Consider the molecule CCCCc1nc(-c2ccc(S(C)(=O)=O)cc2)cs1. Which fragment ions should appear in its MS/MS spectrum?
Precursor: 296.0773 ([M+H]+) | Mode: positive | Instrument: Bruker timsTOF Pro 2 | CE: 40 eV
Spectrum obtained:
large at m/z 175.0457 [C10H9NS+] 217.0928 [C13H15NS+].
medium at m/z 134.0193 174.0382 [C10H8NS+] 188.0536 [C11H10NS+] 253.0237 [C11H11NO2S2+] 296.0789 [C14H18NO2S2+].
Ion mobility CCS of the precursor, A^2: 176.2
